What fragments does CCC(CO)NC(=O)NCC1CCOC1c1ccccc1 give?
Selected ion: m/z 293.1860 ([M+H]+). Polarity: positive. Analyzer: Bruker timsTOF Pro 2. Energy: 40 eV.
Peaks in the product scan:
90.0919:181 / 91.0545:84 / 115.0548:228 / 116.0707:55 / 117.0706:86 / 127.0549:143 / 127.0880:20 / 128.0628:1000 / 131.0870:53 / 141.0708:93 / 143.0864:520 / 145.0987:42
Collision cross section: 170.7
